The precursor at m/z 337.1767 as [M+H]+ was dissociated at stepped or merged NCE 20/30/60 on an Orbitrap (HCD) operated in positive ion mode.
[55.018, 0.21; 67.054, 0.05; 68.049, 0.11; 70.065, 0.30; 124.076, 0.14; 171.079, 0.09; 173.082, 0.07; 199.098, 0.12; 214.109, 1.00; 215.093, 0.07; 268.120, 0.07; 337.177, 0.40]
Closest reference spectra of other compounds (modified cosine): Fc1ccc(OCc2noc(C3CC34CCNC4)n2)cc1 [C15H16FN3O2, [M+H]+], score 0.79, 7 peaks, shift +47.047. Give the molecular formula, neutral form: C18H20N6O. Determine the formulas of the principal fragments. 215.093 C11H11N4O+, 214.109 C11H12N5+, 199.098 C11H11N4+, 70.065 C4H8N+, 68.049 C4H6N+. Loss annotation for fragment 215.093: C7H10N2. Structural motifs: secondary amine, pyridine, pyrrolidine, pyrazole. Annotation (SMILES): N1CCC2(C1)CC2c1nc(-c2ccc(-n3nc(C)cc3C)nc2)no1.
